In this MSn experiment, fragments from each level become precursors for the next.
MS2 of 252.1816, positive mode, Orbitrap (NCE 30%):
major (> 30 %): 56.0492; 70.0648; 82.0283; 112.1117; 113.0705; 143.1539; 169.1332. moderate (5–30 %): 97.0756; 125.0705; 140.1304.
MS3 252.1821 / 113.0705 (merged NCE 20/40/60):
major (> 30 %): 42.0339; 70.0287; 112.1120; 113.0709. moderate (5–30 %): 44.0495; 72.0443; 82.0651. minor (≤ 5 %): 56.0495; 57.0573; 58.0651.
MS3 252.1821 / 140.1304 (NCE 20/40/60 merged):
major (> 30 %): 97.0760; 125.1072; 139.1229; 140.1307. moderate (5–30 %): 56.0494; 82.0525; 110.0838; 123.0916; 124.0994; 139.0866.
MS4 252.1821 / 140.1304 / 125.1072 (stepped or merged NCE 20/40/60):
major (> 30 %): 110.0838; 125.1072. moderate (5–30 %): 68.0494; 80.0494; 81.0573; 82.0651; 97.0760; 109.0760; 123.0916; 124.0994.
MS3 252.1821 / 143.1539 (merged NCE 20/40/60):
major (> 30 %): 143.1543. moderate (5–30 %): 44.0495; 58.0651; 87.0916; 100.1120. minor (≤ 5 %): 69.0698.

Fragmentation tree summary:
C12H22N5O+, minus C7H13N3 gives C5H9N2O+
C12H22N5O+, minus C4H6N3O gives C8H16N2+, minus CH3 gives C7H13N2+
C12H22N5O+, minus C4H3N3O gives C8H19N2+
{"adduct": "[M+H]+", "formula": "C12H21N5O", "smiles": "CC(C)C1CN(C)CCN1C(=O)c1cnnn1C"}
